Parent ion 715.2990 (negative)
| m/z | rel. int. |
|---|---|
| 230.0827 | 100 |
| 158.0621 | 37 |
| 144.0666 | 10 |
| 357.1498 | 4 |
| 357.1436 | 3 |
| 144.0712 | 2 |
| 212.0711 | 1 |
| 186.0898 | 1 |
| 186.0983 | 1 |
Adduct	[2M-H]-
Formula	C19H22N2O5
Precursor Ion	C38H43N4O10-
Smiles	c1nc(CCCC(=O)N2CCOC(CC(=O)O)C2)oc1-c1ccccc1
Instrument	Bruker timsTOF Pro 2
Collision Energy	60 eV
Ccs	256.1
